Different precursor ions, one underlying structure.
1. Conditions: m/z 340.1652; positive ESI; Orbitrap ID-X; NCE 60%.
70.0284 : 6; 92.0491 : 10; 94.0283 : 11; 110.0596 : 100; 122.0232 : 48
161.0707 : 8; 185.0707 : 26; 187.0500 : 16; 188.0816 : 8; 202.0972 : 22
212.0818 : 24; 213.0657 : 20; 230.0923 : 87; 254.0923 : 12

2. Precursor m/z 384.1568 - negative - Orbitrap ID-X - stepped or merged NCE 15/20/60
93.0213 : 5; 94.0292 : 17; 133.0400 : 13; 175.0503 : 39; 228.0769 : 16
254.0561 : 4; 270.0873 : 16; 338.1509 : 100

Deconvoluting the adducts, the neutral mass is 339.1579 from 340.1652 as [M+H]+; 339.1586 from 384.1568 as [M+HCOO]-.
{"formula": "C19H21N3O3", "fragments": "from the [M+H]+ precursor, 230.0923 C12H12N3O2+; 212.0818 C12H10N3O+; 202.0972 C11H12N3O+; 185.0707 C11H9N2O+; 122.0232 C6H4NO2+", "smiles": "CC(=O)Nc1cccc(NC(=O)c2ccnc(OC3CCCC3)c2)c1"}
